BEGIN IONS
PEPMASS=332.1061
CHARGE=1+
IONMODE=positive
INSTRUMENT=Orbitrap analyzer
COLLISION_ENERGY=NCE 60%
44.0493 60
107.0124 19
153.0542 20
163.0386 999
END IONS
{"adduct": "[M+H]+", "formula": "C16H17N3O3S", "groups": "amide; tertiary amine; benzene ring; thiazole", "smiles": "CN1CCc2nc(NC(=O)c3ccc4c(c3)OCCO4)sc2C1"}
